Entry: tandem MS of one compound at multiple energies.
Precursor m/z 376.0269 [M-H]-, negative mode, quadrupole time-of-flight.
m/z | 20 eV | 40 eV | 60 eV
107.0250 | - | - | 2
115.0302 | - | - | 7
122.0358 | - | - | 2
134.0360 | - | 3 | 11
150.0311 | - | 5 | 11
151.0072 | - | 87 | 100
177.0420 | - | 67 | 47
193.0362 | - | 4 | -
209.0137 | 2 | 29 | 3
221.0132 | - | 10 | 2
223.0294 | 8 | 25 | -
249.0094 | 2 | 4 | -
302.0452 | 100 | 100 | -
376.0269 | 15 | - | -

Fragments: 223.0294 C8H7N4O2S-; 209.0137 C7H5N4O2S-; 177.0420 C7H5N4O2-
Formula: C15H12ClN5O3S
Name: N-(4-chlorophenyl)-2-[(7-hydroxy-6-methyl-4-oxo-3,4-dihydropteridin-2-yl)sulfanyl]acetamide
Smiles: c1(C)nc2c(=O)[nH]c(SCC(=O)Nc3ccc(Cl)cc3)nc2nc1O
